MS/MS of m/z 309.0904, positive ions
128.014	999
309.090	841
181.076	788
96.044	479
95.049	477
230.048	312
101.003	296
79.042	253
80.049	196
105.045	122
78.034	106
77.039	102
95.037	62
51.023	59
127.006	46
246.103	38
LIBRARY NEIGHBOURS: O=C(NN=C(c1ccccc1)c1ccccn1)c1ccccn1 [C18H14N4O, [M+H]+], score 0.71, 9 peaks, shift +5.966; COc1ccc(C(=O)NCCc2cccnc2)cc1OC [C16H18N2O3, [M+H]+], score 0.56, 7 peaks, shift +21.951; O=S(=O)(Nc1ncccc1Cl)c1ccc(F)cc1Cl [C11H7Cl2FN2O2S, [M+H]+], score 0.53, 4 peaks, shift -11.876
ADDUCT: [M+H]+
NEUTRAL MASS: 308.0829
FORMULA: C17H13ClN4
FRAGMENTS: 230.048 C12H9ClN3+, 181.076 C12H9N2+, 128.014 C5H5ClN2+, 80.049 C5H6N+, 79.042 C5H5N+
DIAGNOSTIC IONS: 77.039 = phenyl
NAME: JIB 04
SMILES: Clc1ccc(NN=C(c2ccccc2)c2ccccn2)nc1
INSTRUMENT: Orbitrap ID-X
COLLISION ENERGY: NCE 20/30/45/60 merged
